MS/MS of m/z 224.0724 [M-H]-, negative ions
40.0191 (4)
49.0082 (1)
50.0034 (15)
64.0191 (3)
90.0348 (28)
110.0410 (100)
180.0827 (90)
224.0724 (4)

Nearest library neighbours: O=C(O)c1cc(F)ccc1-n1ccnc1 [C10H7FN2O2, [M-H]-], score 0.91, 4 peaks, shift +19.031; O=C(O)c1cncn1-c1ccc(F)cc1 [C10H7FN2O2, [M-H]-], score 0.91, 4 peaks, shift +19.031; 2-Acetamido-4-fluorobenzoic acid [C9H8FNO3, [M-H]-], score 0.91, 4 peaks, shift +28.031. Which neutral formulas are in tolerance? C7H11N7S (+0.1 ppm), C11H12FNO3 (-2.0 ppm), C14H11NO2 (+3.1 ppm); 7 CHNOPSFCl formulas within 5 ppm. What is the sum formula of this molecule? C11H12FNO3. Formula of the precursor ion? C11H11FNO3-. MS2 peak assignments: 180.0827 C10H11FNO-; 110.0410 C6H5FN-; 90.0348 C6H4N-; 50.0034 C3N-; 40.0191 C2H2N-. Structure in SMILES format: OC(=O)c1c(F)cccc1NC(=O)C(C)C. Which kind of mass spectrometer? Orbitrap ID-X, MSn scans merged into one pseudo-MS2. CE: merged NCE 15/20/40/60.
